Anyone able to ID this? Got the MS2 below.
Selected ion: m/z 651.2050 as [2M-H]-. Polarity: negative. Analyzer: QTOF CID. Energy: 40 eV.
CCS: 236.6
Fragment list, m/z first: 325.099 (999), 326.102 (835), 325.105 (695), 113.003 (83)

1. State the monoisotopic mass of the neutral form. 326.1067
2. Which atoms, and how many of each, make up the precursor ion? C36H29F2N4O6-
3. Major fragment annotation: 325.099 C18H14FN2O3-, 113.003 C8HO-
4. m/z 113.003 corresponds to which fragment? C8HO-
5. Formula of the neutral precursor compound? C18H15FN2O3
6. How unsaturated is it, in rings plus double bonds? 12
7. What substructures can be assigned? amide, imide, benzene ring, aryl fluoride
8. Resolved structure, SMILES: O=C1CC(Cc2ccc(NC(=O)c3cccc(F)c3)cc2)C(=O)N1
